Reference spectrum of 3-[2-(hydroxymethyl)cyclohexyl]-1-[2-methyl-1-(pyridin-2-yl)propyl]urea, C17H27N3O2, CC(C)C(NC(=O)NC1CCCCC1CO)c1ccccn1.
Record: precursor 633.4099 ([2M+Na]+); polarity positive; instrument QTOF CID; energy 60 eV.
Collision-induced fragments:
large, over 30%: 152.104 [C7H15NNaO+] 173.104 [C9H14N2Na+] 173.110 328.200 [C17H27N3NaO2+].
Ion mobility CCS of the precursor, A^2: 258.1
